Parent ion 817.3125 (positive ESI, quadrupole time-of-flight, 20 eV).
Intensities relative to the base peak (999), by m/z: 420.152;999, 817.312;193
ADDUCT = [2M+Na]+
NEUTRAL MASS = 397.1613
FORMULA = C19H22F3N3O3
